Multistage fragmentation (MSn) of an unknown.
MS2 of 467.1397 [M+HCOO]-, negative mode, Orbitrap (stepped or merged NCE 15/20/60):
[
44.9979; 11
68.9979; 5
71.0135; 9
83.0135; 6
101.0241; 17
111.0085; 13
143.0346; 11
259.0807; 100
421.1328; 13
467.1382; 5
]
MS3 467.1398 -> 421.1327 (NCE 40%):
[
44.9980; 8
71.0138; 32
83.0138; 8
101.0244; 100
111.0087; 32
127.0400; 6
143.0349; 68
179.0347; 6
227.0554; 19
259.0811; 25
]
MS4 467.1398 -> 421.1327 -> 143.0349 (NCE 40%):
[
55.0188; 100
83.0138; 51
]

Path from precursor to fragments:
C18H27O14- -(CH2O2)-> C17H25O12- -(C11H18O8)-> C6H7O4-
- Molecular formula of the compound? C17H26O12
- NPClassifier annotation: Terpenoids; Monoterpenoids; Iridoids monoterpenoids
- Identify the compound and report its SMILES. COC(=O)C1=COC(OC2OC(CO)C(O)C(O)C2O)C2C(CO)C(O)C(O)C12
- Natural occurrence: Nyctanthes arbor-tristis, Morinda coreia
